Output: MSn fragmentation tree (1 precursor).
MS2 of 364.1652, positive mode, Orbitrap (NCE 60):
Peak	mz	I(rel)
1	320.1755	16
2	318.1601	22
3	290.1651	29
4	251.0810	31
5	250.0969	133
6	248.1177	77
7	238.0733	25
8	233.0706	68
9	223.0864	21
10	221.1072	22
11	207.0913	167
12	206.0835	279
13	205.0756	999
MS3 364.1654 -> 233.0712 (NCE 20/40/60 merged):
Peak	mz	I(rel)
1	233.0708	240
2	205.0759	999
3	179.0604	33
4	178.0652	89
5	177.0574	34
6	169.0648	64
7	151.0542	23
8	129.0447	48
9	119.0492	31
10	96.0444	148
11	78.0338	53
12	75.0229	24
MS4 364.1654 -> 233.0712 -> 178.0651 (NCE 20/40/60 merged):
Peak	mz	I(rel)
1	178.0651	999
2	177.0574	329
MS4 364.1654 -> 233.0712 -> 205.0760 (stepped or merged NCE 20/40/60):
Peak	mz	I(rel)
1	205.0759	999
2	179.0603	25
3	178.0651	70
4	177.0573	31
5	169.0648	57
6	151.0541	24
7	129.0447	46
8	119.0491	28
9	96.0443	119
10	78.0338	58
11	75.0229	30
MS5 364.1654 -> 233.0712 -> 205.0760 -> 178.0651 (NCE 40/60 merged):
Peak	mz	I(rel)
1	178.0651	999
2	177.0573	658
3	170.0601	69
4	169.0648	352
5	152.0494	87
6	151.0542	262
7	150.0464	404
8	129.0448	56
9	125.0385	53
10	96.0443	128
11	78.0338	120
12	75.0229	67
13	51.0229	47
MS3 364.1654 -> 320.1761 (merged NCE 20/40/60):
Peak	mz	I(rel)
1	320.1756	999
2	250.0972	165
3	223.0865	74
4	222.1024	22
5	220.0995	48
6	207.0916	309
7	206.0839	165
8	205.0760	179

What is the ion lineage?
C21H22N3O3+ -(C6H13NO2)-> C15H9N2O+ -(C2HNO)-> C13H8N+
C21H22N3O3+ -(C6H13NO2)-> C15H9N2O+ -(CO)-> C14H9N2+ -(CHN)-> C13H8N+
C21H22N3O3+ -(CO2)-> C20H22N3O+
1. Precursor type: [M+H]+
2. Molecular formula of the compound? C21H21N3O3
3. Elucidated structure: CC(C)CC(NC(=O)c1cc(-c2ccccn2)nc2ccccc12)C(=O)O
